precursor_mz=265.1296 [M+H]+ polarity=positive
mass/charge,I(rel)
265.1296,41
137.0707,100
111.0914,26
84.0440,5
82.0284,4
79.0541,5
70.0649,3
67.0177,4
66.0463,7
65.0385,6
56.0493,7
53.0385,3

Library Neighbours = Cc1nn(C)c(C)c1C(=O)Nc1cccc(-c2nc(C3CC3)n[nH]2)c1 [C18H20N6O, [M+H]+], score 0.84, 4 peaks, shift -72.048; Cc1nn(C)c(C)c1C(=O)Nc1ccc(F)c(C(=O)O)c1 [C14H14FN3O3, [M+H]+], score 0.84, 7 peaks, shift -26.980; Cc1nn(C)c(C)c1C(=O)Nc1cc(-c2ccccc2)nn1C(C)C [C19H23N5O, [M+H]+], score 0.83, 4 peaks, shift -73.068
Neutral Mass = 264.1222
Candidate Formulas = C12H16N4O3 (+0.3 ppm), C10H18F2N4S (+1.1 ppm), C12H24O2S2 (+2.1 ppm), C7H17ClN8O (+3.6 ppm), C9H17FN4O4 (-4.0 ppm)
Formula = C12H16N4O3
Precursor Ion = C12H17N4O3+
Fragments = 137.0707 C7H9N2O+; 111.0914 C6H11N2+; 84.0440 C4H6NO+; 82.0284 C4H4NO+; 56.0493 C3H6N+
Smiles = Cc1nn(C)c(C)c1C(=O)NC1CCC(=O)NC1=O
Instrument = Orbitrap ID-X, MSn scans merged into one pseudo-MS2
Collision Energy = stepped or merged NCE 20/30/40/60
